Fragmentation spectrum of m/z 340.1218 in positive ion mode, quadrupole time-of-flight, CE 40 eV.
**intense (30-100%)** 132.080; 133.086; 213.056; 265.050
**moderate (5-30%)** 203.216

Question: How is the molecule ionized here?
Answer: [M+H]+
Question: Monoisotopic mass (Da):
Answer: 339.1140
Question: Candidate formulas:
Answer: C16H21NO5S (+1.4 ppm), C14H20F3NO3S (+8.6 ppm), C11H19F2N5O3S (-9.3 ppm); 65 CHNOPSFCl formulas within 10 ppm
Question: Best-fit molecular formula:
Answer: C16H21NO5S
Question: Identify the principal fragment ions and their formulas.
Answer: 132.080 C9H10N+
Question: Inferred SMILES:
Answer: CC(C)CS(=O)(=O)CC(=O)N1CCc2ccccc2C1C(=O)O
